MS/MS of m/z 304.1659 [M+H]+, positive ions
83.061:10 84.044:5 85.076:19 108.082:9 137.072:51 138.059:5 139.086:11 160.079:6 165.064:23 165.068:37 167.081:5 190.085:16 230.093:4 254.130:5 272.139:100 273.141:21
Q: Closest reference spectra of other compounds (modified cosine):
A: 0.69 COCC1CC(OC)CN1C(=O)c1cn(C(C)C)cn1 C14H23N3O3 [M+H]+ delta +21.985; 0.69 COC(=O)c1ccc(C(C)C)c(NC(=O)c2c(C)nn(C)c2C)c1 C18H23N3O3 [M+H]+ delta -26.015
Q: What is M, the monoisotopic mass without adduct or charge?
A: 303.1583
Q: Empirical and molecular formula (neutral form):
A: C16H21N3O3
Q: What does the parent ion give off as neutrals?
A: CH4O (methanol) to 272.139
Q: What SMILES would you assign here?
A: CCCc1noc(CCC(=O)Nc2cccc(COC)c2)n1
Q: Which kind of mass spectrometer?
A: Bruker timsTOF Pro 2
Q: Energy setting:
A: 20 eV
Q: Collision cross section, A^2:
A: 178.4
